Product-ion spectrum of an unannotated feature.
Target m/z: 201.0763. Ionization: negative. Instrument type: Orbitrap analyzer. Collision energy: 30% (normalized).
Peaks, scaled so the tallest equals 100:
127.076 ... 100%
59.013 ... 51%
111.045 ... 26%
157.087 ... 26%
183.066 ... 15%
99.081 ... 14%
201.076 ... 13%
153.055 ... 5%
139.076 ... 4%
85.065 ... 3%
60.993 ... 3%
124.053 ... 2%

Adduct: [M-H]-
Formula: C9H14O5
Smiles: CCC(C)(O)C1(C(=O)O)COC(=O)C1
